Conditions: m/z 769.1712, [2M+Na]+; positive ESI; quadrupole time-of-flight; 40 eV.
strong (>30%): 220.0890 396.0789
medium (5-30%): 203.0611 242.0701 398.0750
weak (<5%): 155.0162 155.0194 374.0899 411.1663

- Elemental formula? C18H16FN3O3S
- Which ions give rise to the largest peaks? 396.0789 C18H16FN3NaO3S+; 242.0701 C11H10FN3NaO+
- Structure, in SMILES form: Cc1cc(F)ccc1-n1ccc(C(=O)NC(CC(=O)O)c2ccsc2)n1
